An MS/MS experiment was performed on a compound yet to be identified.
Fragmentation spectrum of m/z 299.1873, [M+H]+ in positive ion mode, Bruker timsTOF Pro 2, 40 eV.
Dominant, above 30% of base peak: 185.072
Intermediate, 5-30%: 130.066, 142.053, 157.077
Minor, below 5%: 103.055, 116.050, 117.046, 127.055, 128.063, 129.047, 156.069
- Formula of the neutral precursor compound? C17H22N4O
- Proposed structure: Cc1cnn(-c2ccc(C(=O)N3CCC(N)CC3C)cc2)c1
